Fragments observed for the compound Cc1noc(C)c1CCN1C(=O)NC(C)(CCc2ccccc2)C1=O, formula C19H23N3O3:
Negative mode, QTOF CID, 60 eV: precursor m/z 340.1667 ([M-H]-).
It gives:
[111.0197,100] [C4H3N2O2-],
[113.0359,77] [C4H5N2O2-],
[97.0068,23],
[97.0048,11] [C3HN2O2-],
[221.0789,3] [C10H11N3O3-],
[178.0629,3] [C8H8N3O2-],
[110.0601,3] [C6H8NO-],
[84.0449,2] [C4H6NO-],
[234.0869,2] [C11H12N3O3-]
